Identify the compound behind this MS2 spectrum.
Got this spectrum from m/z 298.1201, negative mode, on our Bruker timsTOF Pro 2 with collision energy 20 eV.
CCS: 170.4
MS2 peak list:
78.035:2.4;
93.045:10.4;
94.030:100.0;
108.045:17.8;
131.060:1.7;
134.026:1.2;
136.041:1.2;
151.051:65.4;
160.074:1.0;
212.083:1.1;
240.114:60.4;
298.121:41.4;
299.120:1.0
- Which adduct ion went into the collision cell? [M-H]-
- Can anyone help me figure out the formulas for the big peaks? 240.114 C14H14N3O-, 151.051 C7H7N2O2-, 108.045 C6H6NO-, 94.030 C5H4NO-
- Which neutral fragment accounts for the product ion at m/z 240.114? C2H2O2
- Suggest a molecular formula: C16H17N3O3
- What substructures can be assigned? amide; pyridine
- Give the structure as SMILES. O=C(COc1cccnc1)NC1CCOC1c1cccnc1
